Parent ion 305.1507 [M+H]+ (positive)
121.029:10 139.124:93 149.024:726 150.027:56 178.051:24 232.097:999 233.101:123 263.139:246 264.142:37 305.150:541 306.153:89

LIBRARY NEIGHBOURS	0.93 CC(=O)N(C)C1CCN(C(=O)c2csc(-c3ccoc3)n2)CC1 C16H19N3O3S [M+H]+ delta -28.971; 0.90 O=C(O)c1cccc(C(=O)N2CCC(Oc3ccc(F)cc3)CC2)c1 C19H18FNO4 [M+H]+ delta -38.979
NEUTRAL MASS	304.1423
FORMULA	C16H20N2O4
FRAGMENTS	263.139 C14H19N2O3+; 232.097 C13H14NO3+; 149.024 C8H5O3+
SMILES	CC(=O)N(C)C1CCN(C(=O)c2ccc(C(=O)O)cc2)CC1
NAME	4-[4-(N-methylacetamido)piperidine-1-carbonyl]benzoic acid
INSTRUMENT	Bruker timsTOF Pro 2
COLLISION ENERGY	20 eV
